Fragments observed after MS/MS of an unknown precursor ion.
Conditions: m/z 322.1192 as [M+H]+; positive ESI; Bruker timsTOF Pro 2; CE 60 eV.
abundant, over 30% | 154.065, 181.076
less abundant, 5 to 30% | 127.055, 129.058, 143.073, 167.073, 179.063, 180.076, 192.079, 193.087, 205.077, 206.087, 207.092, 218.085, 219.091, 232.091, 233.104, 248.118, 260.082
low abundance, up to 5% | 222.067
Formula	C18H15N3O3
Name	2-{2-[2-(isoquinolin-6-yl)ethenyl]-4-methyl-6-oxo-1,6-dihydropyrimidin-5-yl}acetic acid
Smiles	c1c(C=Cc2nc(C)c(CC(=O)O)c(=O)[nH]2)ccc2cnccc12
